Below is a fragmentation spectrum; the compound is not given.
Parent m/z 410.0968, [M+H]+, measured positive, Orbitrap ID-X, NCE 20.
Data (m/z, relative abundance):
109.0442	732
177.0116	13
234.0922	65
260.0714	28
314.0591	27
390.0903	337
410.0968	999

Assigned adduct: [M+H]+. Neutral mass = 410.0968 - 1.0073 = 409.0895 Da.
101 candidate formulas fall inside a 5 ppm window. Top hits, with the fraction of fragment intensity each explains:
C13H12FN9O6 +0.2 ppm, 100%
C21H16FN3O3S -0.3 ppm, 100%
C20H18ClF2NO4 +0.7 ppm, 100%
C11H14F3N9O3S +0.7 ppm, 100%
Explained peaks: C21H16FN3O3S ties C13H12FN9O6. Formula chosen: C21H16FN3O3S (-0.3 ppm, RDBE 15).
With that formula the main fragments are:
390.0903 C21H16N3O3S+, loss of hydrogen fluoride (FH)
234.0922 C13H13FNO2+, loss of C8H4N2OS
109.0442 C7H6F+, loss of C14H11N3O3S; fluorobenzyl
Fragments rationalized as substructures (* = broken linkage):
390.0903 *c1ccc(COc2cn(C)c(C(=O)Nc3nc4ccccc4s3)cc2=O)cc1
234.0922 *c1cc(=O)c(OCc2ccc(F)cc2)cn1C
109.0442 *Cc1ccc(F)cc1
The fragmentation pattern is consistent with Cn1cc(OCc2ccc(F)cc2)c(=O)cc1C(=O)Nc1nc2ccccc2s1, formula C21H16FN3O3S.
